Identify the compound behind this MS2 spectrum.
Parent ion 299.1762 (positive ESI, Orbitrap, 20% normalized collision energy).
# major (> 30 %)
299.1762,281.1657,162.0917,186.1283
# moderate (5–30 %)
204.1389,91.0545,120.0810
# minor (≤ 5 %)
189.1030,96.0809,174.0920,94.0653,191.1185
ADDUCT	[M+H]+
NEUTRAL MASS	298.1681
PRECURSOR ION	C18H23N2O2+
DIAGNOSTIC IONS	91.0545 = benzyl/tropylium
FORMULA	C18H22N2O2
GROUPS	alcohol; tertiary amine; benzene ring; pyridine; piperidine
SMILES	C1CC(O)(Cn2ccccc2=O)CCN1Cc1ccccc1
